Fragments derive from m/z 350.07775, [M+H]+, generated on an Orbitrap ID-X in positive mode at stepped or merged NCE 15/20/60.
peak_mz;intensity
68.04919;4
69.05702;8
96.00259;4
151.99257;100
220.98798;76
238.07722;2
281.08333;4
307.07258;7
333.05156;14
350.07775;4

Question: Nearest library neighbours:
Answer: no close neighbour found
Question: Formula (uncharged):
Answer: C13H14F3N3O3S
Question: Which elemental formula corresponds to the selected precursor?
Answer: C13H15F3N3O3S+
Question: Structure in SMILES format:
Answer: NC(=O)NC1CCN(C(=O)c2ccccc2[S+]([O-])C(F)(F)F)C1
